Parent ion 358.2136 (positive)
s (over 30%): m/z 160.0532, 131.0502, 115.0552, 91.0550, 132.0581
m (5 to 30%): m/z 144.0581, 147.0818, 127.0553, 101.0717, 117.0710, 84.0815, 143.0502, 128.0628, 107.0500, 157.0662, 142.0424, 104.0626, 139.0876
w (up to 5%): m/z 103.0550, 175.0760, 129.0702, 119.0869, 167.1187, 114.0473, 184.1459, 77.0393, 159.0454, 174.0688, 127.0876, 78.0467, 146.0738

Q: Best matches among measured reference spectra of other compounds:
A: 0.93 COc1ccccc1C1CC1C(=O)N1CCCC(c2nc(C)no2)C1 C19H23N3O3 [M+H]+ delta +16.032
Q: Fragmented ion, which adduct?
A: [M+H]+
Q: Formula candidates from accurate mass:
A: C20H27N3O3 (+3.0 ppm), C16H33ClFNO4 (-5.3 ppm), C14H32FN3O4S (-9.6 ppm); 41 CHNOPSFCl formulas within 10 ppm
Q: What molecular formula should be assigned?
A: C20H27N3O3
Q: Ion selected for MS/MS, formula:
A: C20H28N3O3+
Q: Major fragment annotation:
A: 160.0532 C8H6N3O+; 147.0818 C10H11O+; 132.0581 C7H6N3+; 131.0502 C9H7O+; 127.0553 C10H7+; 115.0552 C9H7+; 101.0717 C4H9N2O+; 91.0550 C7H7+
Q: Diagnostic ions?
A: 91.0550 = benzyl/tropylium, 84.0815 = tetrahydropyridinium (piperidine type)
Q: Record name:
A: 1-{1-[(1R,2R)-2-(2-methoxyphenyl)cyclopropanecarbonyl]piperidin-4-yl}-1,3-diazinan-2-one
Q: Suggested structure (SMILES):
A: N1(C2CCN(C(=O)C3CC3c3ccccc3OC)CC2)CCCNC1=O
Q: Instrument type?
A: Bruker timsTOF Pro 2
Q: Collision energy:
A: 60 eV
